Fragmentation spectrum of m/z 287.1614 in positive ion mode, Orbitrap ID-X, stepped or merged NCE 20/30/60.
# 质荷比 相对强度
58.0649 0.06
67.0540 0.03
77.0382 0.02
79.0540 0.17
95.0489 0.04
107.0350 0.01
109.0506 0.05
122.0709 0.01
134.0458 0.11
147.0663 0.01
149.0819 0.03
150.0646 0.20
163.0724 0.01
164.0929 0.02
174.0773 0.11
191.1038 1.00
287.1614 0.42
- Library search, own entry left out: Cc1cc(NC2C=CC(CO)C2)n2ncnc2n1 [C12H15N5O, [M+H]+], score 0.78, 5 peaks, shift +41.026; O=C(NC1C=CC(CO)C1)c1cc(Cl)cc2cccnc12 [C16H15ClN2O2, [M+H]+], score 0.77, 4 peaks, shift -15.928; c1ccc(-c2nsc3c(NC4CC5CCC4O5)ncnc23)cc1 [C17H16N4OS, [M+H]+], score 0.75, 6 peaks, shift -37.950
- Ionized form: [M+H]+
- Neutral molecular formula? C14H18N6O
- Propose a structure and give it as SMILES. Nc1nc(NC2CC2)c2ncn(C3C=CC(CO)C3)c2n1
- Name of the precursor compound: abacavir
